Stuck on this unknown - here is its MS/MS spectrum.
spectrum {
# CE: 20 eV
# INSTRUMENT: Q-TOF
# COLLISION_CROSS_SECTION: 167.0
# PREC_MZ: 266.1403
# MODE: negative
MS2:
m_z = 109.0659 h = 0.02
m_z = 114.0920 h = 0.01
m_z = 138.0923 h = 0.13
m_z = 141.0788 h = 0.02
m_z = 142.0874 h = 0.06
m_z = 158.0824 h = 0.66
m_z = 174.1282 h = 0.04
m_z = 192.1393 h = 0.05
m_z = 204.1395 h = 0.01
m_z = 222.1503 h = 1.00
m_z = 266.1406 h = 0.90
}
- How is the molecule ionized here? [M-H]-
- Proposed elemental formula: C14H21NO4
- Structure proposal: C1COCCC1N(CC(=O)O)C(=O)C1CC=CCC1
